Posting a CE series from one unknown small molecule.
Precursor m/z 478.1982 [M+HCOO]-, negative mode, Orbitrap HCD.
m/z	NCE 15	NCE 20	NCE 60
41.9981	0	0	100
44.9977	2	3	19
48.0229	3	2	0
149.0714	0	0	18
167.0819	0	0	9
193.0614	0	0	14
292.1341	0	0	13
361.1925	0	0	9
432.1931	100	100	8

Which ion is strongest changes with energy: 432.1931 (C25H26N3O4-) at the low end, 41.9981 (CNO-) at the high end.
{"fragments": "432.1931 C25H26N3O4-; 292.1341 C19H18NO2-; 193.0614 C9H9N2O3-; 149.0714 C8H9N2O-; 41.9981 CNO-", "formula": "C25H27N3O4", "smiles": "CC1Cc2cc(-c3ccc(CNC(=O)C4CCC5(CC4)NC(=O)NC5=O)cc3)ccc2O1"}
